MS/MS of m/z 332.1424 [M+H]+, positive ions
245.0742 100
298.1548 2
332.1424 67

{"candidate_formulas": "C17H21N3O2S (-1.0 ppm), C14H19F2N3O4 (+2.3 ppm), C25H17N (-2.9 ppm); 26 CHNOPSFCl formulas within 5 ppm", "formula": "C17H21N3O2S", "fragments": "245.0742 C13H13N2OS+", "neutral_losses": "C4H9NO (morpholine) to 245.0742", "name": "1,5-dimethyl-4-[2-(4-morpholinyl)-2-thioxoethyl]-2-phenyl-1,2-dihydro-3H-pyrazol-3-one", "smiles": "Cc1c(CC(=S)N2CCOCC2)c(=O)n(-c2ccccc2)n1C", "instrument": "Orbitrap ID-X", "collision_energy": "20% (normalized)"}
